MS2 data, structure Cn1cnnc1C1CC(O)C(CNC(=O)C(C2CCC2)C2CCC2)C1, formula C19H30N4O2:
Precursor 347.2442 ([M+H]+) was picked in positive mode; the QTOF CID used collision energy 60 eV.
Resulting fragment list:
> 30 % at m/z 79.054, 81.070, 147.080, 162.104, 197.140.
5–30 % at m/z 77.039, 84.056, 94.065, 97.065, 110.072, 120.057, 134.072, 146.072, 150.103, 179.130, 180.113.
